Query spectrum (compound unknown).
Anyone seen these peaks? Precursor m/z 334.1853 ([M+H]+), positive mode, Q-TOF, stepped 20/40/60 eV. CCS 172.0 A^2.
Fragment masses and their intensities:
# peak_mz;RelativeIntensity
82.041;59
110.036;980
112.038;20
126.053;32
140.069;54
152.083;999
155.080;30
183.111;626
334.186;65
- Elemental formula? C14H22F3N5O
- In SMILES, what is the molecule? CC(C)n1ccc(NC(=O)N2CCCN(CC(F)(F)F)CC2)n1
